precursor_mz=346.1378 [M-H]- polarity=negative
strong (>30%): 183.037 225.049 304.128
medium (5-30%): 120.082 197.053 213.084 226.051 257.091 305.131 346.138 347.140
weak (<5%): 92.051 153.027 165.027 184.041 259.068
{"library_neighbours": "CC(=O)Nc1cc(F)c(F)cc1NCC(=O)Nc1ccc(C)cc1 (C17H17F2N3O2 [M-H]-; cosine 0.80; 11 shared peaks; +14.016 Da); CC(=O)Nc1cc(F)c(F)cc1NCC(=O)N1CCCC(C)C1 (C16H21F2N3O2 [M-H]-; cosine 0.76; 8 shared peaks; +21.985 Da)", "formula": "C18H19F2N3O2", "fragments": "304.128 C16H16F2N3O-, 257.091 C15H11F2N2-, 225.049 C10H7F2N2O2-, 213.084 C10H11F2N2O-, 197.053 C9H7F2N2O-, 183.037 C8H5F2N2O-, 165.027 C8H3F2N2-, 120.082 C8H10N-", "smiles": "CCN(C(=O)CNc1cc(F)c(F)cc1NC(C)=O)c1ccccc1", "name": "2-[(2-acetamido-4,5-difluorophenyl)amino]-N-ethyl-N-phenylacetamide", "instrument": "Bruker timsTOF Pro 2", "collision_energy": "20 eV", "ccs": "173.7"}
